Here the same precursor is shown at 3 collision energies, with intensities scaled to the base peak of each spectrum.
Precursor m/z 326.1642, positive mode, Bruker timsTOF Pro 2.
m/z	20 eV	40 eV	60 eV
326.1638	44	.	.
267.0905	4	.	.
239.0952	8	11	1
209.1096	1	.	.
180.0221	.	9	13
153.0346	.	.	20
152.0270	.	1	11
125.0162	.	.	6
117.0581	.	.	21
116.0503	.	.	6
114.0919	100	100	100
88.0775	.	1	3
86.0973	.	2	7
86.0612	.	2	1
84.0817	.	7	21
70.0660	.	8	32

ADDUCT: [M+H]+
FRAGMENTS: 239.0952 C12H16ClN2O+, 180.0221 C9H7ClNO+, 152.0270 C8H7ClN+, 117.0581 C8H7N+, 114.0919 C6H12NO+, 84.0817 C5H10N+, 70.0660 C4H8N+
FORMULA: C16H24ClN3O2
SMILES: CCN(C)C(=O)c1ccc(NCCN2CCOCC2)c(Cl)c1
